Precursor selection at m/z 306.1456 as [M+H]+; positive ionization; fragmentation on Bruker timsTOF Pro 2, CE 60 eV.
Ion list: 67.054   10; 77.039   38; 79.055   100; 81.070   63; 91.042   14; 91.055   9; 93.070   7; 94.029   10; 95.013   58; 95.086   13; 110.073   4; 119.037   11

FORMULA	C15H19N3O4
FRAGMENTS	95.086 C7H11+, 91.042 C6H5N+, 81.070 C6H9+, 79.055 C6H7+, 77.039 C6H5+
SMILES	C=CC(C)(CCOC)C(=O)NCc1noc(-c2ccco2)n1
